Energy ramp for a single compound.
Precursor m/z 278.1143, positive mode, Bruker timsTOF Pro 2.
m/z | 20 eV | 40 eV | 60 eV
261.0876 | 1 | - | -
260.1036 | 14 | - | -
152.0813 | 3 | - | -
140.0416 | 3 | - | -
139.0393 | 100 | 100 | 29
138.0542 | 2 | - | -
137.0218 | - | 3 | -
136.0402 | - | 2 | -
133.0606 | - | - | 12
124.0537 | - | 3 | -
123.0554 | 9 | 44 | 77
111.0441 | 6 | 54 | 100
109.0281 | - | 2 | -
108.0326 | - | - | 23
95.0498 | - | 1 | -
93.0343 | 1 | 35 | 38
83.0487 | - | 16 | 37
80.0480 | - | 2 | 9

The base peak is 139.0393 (C7H7O3+) when the collision energy is low and 111.0441 (C6H7O2+) when it is high.
adduct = [M+H]+
fragments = 260.1036 C13H14N3O3+; 139.0393 C7H7O3+; 123.0554 C6H7N2O+; 111.0441 C6H7O2+; 108.0326 C5H4N2O+; 93.0343 C6H5O+; 83.0487 C5H7O+
formula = C13H15N3O4
smiles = CCc1cc(C(=O)NCc2cc(C)c(C(=O)O)o2)n[nH]1
